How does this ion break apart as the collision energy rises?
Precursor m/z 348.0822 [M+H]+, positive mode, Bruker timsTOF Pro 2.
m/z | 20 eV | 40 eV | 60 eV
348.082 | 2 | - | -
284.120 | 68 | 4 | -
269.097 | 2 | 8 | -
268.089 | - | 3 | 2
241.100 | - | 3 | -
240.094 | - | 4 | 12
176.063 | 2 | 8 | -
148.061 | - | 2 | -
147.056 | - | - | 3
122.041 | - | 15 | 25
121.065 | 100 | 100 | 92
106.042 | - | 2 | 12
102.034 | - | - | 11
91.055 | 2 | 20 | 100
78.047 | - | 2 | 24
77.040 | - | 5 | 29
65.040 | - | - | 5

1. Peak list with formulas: 91.055 C7H7+
2. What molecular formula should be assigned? C16H14FN3O3S
3. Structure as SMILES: COc1cccc(CS(=O)(=O)c2nnc(-c3ccccc3F)[nH]2)c1
